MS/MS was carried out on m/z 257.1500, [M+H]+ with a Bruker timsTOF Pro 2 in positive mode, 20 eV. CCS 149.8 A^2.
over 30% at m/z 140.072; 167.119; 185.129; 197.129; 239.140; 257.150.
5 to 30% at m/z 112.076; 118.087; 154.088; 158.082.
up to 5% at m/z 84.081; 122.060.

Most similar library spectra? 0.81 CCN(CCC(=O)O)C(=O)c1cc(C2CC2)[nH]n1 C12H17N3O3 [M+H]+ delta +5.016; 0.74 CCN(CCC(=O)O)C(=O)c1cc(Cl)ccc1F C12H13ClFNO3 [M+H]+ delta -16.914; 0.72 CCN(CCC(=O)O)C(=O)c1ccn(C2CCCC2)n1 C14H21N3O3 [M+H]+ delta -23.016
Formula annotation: C12H20N2O4
Assign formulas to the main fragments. 239.140 C12H19N2O3+, 197.129 C10H17N2O2+, 185.129 C9H17N2O2+, 167.119 C9H15N2O+, 140.072 C7H10NO2+
Proposed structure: CCN(CCC(=O)O)C(=O)C1CCN(C)C(=O)C1
Which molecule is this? 3-[N-ethyl-1-(1-methyl-2-oxopiperidin-4-yl)formamido]propanoic acid
